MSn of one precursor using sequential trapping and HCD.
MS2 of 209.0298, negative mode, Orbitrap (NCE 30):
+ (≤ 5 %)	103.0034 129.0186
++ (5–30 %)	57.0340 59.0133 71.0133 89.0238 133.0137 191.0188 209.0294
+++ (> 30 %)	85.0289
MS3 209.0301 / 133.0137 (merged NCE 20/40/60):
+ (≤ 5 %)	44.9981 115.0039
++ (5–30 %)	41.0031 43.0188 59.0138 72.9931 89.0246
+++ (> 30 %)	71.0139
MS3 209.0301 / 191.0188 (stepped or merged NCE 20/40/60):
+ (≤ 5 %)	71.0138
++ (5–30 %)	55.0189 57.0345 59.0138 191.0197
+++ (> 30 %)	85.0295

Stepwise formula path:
C6H9O8-, minus C2H4O3 gives C4H5O5-
C6H9O8-, minus H2O gives C6H7O7-
ADDUCT	[M-H]-
FORMULA	C6H10O8
CLASS	Organooxygen compounds
SMILES	C(O)(C(O)C(=O)O)C(O)C(O)C(=O)O
NAME	mucic acid
REPORTED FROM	Homo sapiens, Solanum lycopersicum, Solanum tuberosum
